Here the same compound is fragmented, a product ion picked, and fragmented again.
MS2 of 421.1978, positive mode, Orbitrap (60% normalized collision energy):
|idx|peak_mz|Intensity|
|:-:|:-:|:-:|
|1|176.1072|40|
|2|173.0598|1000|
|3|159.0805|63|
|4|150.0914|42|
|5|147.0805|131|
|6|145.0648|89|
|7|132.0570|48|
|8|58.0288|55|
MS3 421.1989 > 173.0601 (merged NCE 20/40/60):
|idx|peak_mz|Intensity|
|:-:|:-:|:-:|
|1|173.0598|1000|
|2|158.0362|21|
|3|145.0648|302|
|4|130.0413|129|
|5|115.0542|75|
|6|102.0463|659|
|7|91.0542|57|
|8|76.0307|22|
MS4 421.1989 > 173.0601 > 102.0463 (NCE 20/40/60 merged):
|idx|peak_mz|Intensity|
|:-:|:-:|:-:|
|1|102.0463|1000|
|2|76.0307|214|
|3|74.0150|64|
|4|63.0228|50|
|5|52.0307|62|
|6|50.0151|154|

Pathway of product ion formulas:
C22H25N6O3+ -(C11H16N6O)-> C11H9O2+ -(C3H3O2)-> C8H6+
Ionized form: [M+H]+
Proposed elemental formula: C22H24N6O3
Assigned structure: COc1ccc(C2C(C(=O)NCc3nnnn3-c3ccccc3)CCC(=O)N2C)cc1
